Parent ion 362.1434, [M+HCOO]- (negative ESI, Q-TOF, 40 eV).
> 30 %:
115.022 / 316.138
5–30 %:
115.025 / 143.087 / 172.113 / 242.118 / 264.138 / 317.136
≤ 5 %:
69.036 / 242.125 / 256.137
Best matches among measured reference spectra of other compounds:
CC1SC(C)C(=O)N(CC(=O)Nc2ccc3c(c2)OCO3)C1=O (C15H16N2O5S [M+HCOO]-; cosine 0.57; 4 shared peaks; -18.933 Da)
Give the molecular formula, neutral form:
C18H23NO2S
Interpreted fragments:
316.138 C18H22NO2S-; 172.113 C12H14N-; 115.022 C5H7OS-
Detected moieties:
amide; alcohol; thioether; benzene ring
What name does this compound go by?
N-({1H,1aH,2H,3H,7bH-cyclopropa[a]naphthalen-1-yl}methyl)-4-hydroxythiane-4-carboxamide
Report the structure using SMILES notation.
O=C(NCC1C2CCc3ccccc3C21)C1(O)CCSCC1
